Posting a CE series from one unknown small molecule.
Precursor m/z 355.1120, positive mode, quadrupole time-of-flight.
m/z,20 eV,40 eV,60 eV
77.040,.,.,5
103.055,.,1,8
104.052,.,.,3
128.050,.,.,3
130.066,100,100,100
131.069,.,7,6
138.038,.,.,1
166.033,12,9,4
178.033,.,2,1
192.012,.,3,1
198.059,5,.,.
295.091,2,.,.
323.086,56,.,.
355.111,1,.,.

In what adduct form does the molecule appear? [M+H]+. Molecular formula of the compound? C19H18N2O3S. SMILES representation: COC(=O)c1c(NC(=O)Cc2c[nH]c3ccccc23)sc2c1CCC2.
